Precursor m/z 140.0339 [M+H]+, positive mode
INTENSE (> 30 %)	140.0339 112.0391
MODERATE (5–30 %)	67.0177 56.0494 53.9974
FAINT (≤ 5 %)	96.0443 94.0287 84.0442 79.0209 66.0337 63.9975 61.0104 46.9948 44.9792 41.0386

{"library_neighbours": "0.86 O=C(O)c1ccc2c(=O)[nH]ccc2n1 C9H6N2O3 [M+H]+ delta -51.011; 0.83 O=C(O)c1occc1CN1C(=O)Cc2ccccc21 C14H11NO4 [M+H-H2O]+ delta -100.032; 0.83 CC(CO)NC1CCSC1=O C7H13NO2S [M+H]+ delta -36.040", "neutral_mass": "139.0269", "candidate_formulas": "C4H7F2NS (-0.7 ppm), C6H5NO3 (-2.3 ppm)", "formula": "C6H5NO3", "precursor_ion": "C6H6NO3+", "fragments": "112.0391 C5H6NO2+; 66.0337 C4H4N+", "class": "Pyridinecarboxylic acids and derivatives", "smiles": "O=C(O)c1ncccc1O", "name": "3-HYDROXYPICOLINIC ACID", "instrument": "Orbitrap ID-X, MSn scans merged into one pseudo-MS2", "collision_energy": "merged NCE 20/40/45/60"}
